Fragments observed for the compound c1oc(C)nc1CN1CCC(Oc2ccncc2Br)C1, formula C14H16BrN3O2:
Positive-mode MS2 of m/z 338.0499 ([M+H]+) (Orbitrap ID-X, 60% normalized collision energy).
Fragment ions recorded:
68.049 | 100 (C4H6N+)
70.065 | 15 (C4H8N+)
96.044 | 30 (C5H6NO+)
114.055 | 2
165.102 | 4 (C9H13N2O+)
